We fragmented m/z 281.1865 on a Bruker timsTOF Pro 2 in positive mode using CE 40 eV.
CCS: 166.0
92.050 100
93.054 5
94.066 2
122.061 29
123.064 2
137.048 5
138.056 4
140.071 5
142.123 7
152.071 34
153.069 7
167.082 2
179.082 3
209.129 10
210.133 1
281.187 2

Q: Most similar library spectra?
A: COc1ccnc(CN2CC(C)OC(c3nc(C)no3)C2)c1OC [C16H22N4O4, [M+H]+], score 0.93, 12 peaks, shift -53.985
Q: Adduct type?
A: [M+H]+
Q: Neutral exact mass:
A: 280.1787
Q: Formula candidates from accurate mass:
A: C15H24N2O3 (+1.9 ppm), C15H24F4 (-7.8 ppm), C15H27ClF2 (+8.2 ppm); 12 CHNOPSFCl formulas within 10 ppm
Q: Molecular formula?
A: C15H24N2O3
Q: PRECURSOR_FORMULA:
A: C15H25N2O3+
Q: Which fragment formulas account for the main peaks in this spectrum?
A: 209.129 C11H17N2O2+; 152.071 C8H10NO2+; 142.123 C8H16NO+; 122.061 C7H8NO+; 92.050 C6H6N+
Q: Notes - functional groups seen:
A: methoxy, tertiary amine, pyridine, morpholine
Q: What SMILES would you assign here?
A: COc1ccnc(CN2CC(C)OCC2(C)C)c1OC
Q: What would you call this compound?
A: 4-[(3,4-dimethoxypyridin-2-yl)methyl]-2,5,5-trimethylmorpholine
